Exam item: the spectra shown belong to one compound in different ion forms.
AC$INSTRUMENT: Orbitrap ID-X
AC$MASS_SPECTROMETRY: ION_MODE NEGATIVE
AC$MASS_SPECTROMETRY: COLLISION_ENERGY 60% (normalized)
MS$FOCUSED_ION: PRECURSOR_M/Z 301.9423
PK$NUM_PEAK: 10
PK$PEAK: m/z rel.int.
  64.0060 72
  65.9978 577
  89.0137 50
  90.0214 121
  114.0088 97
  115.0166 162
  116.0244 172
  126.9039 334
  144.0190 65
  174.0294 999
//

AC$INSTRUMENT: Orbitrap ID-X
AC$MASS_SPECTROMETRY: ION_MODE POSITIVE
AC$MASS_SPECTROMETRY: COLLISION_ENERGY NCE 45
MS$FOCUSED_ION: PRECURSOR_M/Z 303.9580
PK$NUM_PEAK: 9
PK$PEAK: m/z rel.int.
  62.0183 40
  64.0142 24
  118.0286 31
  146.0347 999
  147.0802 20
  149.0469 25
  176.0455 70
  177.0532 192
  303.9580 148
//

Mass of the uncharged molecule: 302.9496 from 301.9423 as [M-H]-; 302.9507 from 303.9580 as [M+H]+.
Question: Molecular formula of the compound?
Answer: C8H6IN3O2
Question: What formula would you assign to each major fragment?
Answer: from the [M+H]+ precursor, 177.0532 C8H7N3O2+, 176.0455 C8H6N3O2+, 146.0347 C7H4N3O+
Question: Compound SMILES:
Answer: COC(=O)c1cnc2n[nH]c(I)c2c1
Question: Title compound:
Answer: METHYL 3-IODO-1H-PYRAZOLO[3,4-B]PYRIDINE-5-CARBOXYLATE
